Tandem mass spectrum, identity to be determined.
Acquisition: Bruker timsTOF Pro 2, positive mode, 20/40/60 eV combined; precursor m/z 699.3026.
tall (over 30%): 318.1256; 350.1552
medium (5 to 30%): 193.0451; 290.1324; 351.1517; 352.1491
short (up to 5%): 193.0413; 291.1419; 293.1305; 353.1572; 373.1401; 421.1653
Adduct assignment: [2M+H]+
Write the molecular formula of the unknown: C17H23N3O3S
Proposed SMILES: COCc1nc(OC)c2c(C)c(C(=O)N3CCCCCC3)sc2n1
